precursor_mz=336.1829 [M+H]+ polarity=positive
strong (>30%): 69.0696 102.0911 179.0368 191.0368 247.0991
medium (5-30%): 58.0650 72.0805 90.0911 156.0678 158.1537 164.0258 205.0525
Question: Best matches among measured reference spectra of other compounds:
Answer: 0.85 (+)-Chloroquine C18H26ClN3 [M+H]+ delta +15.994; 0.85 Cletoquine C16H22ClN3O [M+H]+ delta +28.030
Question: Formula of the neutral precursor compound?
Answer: C18H26ClN3O
Question: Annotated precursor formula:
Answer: C18H27ClN3O+
Question: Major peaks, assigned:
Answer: 191.0368 C10H8ClN2+, 179.0368 C9H8ClN2+, 102.0911 C5H12NO+
Question: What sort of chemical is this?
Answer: Organoheterocyclic compounds > Quinolines and derivatives > Aminoquinolines and derivatives
Question: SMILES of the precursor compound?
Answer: CCN(CCO)CCCC(C)Nc1ccnc2cc(Cl)ccc12
Question: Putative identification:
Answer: Hydroxychloroquine
Question: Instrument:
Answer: Orbitrap ID-X
Question: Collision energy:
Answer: NCE 60
